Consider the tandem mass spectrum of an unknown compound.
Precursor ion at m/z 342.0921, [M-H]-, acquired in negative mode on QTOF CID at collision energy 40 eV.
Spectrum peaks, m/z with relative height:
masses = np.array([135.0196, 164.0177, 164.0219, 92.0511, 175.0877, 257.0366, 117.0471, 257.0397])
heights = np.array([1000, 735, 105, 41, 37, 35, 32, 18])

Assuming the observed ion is [M-H]-, M is 342.0921 + 1.0073 = 343.0994 Da.
The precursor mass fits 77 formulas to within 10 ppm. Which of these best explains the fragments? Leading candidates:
C17H17N3O3S +0.9 ppm, 98%
C12H18ClN7OS +3.4 ppm, 100%
C11H18N7O2PS +3.9 ppm, 100%
C12H17F4N3O2S +4.7 ppm, 100%
Fragment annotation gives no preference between C17H17N3O3S and C12H18ClN7OS; C17H17N3O3S is the formula (+0.9 ppm, RDBE 11).
Given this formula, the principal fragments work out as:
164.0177 C8H6NOS-, loss of C9H10N2O2
135.0196 C6H3N2O2-, loss of C11H13NOS
117.0471 C7H5N2-, loss of C10H11NO3S
92.0511 C6H6N-, loss of C11H10N2O3S
Give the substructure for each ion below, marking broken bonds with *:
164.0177 *c1csc(-c2ccc(C)o2)n1
135.0196 *C(=O)Nc1ccc(=O)n(*)c1
All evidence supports C17H17N3O3S with the connectivity CCCn1cc(NC(=O)c2csc(-c3ccc(C)o3)n2)ccc1=O.
